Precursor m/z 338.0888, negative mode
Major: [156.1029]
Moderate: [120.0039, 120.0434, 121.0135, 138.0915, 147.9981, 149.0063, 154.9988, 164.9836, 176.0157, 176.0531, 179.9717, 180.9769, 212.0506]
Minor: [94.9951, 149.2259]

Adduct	[M-H]-
Candidate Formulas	C16H21NO3S2 (-0.6 ppm), C14H20F3NOS2 (+6.6 ppm), C9H13ClF3N9 (+7.7 ppm), C9H21F3N3O3PS (-9.6 ppm); 72 CHNOPSFCl formulas within 10 ppm
Formula	C16H21NO3S2
Fragments	180.9769 C8H5OS2-; 179.9717 C8H4OS2-; 164.9836 C8H5S2-; 156.1029 C8H14NO2-; 154.9988 C7H7S2-; 149.0063 C8H5OS-; 138.0915 C8H12NO-; 120.0434 C7H6NO-
Smiles	O=C(O)CCC1CCCN(C(=O)C2SCCc3sccc32)C1
Instrument	Bruker timsTOF Pro 2
Collision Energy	60 eV
Ccs	180.8
